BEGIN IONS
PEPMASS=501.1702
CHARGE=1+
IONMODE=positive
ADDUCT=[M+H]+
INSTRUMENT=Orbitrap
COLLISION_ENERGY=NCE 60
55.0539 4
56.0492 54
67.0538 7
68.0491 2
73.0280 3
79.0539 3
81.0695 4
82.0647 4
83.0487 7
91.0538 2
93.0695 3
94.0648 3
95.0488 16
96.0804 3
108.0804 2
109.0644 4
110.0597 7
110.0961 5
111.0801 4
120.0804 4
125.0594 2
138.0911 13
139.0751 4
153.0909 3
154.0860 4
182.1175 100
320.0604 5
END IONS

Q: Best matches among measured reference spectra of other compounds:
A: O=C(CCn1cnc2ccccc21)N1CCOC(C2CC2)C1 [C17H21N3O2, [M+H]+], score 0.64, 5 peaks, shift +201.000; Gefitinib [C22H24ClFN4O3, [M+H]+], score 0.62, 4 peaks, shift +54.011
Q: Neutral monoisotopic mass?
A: 500.1627
Q: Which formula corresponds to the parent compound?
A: C25H26ClFN4O4
Q: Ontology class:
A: Benzodiazines
Q: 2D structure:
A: COc1cc2ncnc(Nc3ccc(F)c(Cl)c3)c2cc1OCCN1CC2(CC2)C2(C1)OCCO2
Q: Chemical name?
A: Simotinib
